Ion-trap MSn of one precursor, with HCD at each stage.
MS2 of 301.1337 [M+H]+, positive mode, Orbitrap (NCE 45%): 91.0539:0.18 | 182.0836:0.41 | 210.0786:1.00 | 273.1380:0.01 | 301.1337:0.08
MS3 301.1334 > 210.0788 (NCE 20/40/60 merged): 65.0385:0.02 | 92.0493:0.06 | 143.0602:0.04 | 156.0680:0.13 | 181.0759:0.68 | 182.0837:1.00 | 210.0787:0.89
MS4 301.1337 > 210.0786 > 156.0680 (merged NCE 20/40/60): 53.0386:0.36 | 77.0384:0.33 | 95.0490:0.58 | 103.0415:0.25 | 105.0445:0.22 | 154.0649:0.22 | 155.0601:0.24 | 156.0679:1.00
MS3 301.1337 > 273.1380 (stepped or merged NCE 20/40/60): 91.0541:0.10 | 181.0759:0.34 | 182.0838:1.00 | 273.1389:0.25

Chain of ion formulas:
C20H17N2O+ -(C7H7)-> C13H10N2O+ -(C3H2O)-> C10H8N2+
C20H17N2O+ -(CO)-> C19H17N2+
{"formula": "C20H16N2O", "smiles": "c1ccc(COc2ccc(-c3nc4ccccc4[nH]3)cc2)cc1"}
